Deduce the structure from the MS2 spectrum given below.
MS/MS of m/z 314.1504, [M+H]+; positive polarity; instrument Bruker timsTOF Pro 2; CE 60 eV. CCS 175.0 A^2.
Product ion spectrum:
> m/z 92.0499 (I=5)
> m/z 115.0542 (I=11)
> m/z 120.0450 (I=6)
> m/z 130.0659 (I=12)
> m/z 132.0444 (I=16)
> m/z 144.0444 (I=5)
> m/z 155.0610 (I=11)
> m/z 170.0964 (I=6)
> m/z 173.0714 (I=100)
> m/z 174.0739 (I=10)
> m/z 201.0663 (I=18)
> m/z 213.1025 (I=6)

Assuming [M+H]+, what neutral mass results? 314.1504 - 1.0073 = 313.1431 Da.
Mass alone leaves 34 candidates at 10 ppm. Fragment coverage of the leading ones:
C17H19N3O3 +1.5 ppm, 95%
C15H24NO4P -3.7 ppm, 90%
C10H16FN9O2 +6.5 ppm, 95%
Candidate C17H19N3O3 preferred (+1.5 ppm, RDBE 10); candidates such as C10H16FN9O2 achieve the same coverage only with more heteroatom kinds.
Major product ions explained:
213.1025 C13H13N2O+, loss of C4H7NO2
201.0663 C11H9N2O2+, loss of C6H11NO
173.0714 C10H9N2O+, loss of C7H11NO2
155.0610 C10H7N2+, loss of C7H13NO3
144.0444 C9H6NO+, loss of C8H14N2O2
92.0499 C6H6N+, loss of C11H14N2O3
Fragments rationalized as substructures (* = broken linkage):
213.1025 *CCc1nc2ccccc2c(=O)n1C1CC1
201.0663 *C(=O)CCc1nc2ccccc2c(=O)n1*
173.0714 *CCc1nc2ccccc2c(=O)n1*
Result: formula C17H19N3O3, SMILES O=C(CCc1nc2ccccc2c(=O)n1C1CC1)N1CC(O)C1
